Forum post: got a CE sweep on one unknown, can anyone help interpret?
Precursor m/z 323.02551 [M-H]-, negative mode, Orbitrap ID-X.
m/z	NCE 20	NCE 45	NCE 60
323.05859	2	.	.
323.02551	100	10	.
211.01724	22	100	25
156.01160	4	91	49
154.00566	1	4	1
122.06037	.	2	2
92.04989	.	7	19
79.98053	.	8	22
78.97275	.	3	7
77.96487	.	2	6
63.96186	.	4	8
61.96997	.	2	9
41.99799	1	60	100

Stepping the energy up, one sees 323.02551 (C14H12ClN2O3S-) lose its lead to 41.99799 (CNO-).
fragments: 92.04989 C6H6N-; 79.98053 H2NO2S-; 41.99799 CNO-
formula: C14H13ClN2O3S
name: 2-chloro-N-(4-sulfamoylbenzyl)benzamide
smiles: C(=O)(NCc1ccc(S(N)(=O)=O)cc1)c1ccccc1Cl
